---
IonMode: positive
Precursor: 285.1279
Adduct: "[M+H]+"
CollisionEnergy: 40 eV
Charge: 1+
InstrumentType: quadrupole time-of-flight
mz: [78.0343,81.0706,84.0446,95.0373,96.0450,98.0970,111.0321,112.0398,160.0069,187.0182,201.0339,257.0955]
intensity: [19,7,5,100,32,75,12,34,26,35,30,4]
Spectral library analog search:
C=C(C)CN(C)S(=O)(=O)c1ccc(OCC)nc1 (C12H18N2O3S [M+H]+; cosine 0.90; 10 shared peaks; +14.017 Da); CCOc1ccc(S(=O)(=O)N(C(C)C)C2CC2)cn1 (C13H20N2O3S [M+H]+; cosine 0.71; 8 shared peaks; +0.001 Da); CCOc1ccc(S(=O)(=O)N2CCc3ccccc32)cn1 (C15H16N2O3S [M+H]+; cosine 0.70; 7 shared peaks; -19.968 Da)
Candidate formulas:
C21H16O (+1.8 ppm), C18H17FO2 (-2.2 ppm), C13H20N2O3S (+4.1 ppm), C11H22FO5P (+6.1 ppm); 29 CHNOPSFCl formulas within 10 ppm
Chemical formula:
C13H20N2O3S
Count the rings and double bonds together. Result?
5
Structure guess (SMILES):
N(CC)(CC(=C)C)S(=O)(=O)c1ccc(OCC)nc1
